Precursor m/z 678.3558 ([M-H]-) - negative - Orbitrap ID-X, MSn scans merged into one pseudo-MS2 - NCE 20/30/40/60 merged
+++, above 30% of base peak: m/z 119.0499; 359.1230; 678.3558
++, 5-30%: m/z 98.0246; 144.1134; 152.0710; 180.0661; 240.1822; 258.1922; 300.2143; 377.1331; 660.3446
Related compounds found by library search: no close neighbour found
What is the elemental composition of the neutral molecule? C30H49N9O9
Exercise: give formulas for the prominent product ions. 660.3446 C30H46N9O8-; 300.2143 C12H26N7O2-; 258.1922 C11H24N5O2-; 240.1822 C11H22N5O-; 180.0661 C9H10NO3-; 152.0710 C8H10NO2-; 144.1134 C6H14N3O-; 119.0499 C8H7O-
Structural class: Amino acids, peptides, and analogues
Give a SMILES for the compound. CC(C)C(NC(=O)C(CC(=O)O)NC(=O)C(CCCCN)NC(=O)C(N)CCCN=C(N)N)C(=O)NC(Cc1ccc(O)cc1)C(=O)O
Common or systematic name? Thymopentin
